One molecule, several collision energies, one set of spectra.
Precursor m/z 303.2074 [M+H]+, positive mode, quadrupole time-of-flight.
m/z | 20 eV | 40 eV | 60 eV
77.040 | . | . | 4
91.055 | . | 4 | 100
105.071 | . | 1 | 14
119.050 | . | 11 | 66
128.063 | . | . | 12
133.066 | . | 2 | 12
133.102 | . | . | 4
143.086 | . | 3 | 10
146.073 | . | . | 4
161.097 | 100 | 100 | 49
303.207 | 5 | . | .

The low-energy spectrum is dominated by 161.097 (C11H13O+), the high-energy spectrum by 91.055 (C7H7+).
Which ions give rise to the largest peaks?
161.097 C11H13O+, 143.086 C11H11+, 133.066 C9H9O+, 128.063 C10H8+, 119.050 C8H7O+, 105.071 C8H9+, 91.055 C7H7+
Candidate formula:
C18H26N2O2
Top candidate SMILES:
C(c1ccc2c(c1)CC(C)(C)O2)N1CCCC(NC(C)=O)C1
Proposed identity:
N-{1-[(2,2-dimethyl-2,3-dihydro-1-benzofuran-5-yl)methyl]piperidin-3-yl}acetamide
